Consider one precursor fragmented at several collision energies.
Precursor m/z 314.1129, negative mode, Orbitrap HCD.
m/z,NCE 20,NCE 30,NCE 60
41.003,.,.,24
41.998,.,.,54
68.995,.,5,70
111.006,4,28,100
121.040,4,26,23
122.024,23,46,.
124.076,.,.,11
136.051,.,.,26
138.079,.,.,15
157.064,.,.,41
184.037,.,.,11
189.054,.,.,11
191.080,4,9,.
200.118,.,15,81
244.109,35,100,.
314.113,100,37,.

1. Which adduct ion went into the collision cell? [M-H]-
2. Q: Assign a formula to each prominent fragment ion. 244.109 C13H14N3O2-, 200.118 C12H14N3-, 157.064 C9H7N3-, 138.079 C7H10N2O-, 124.076 C7H10NO-, 121.040 C6H5N2O-, 68.995 CF3-, 41.998 CNO-
3. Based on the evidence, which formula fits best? C14H16F3N3O2
4. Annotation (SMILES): CC(C)CC1=NN(C(=O)c2ccncc2)C(O)(C(F)(F)F)C1
